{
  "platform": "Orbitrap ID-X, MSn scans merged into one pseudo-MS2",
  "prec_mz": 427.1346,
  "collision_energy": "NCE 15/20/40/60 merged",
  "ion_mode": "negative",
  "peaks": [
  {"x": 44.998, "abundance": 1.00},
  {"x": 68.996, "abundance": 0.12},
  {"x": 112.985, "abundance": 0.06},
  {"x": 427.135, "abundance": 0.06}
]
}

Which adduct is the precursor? [M+HCOO]-. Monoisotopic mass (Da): 382.1363. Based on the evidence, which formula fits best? C18H23FN2O4S. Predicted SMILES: c1ccc(F)cc1N1CC(C(=O)N2CCCC(CS(C)(=O)=O)C2)CC1=O.
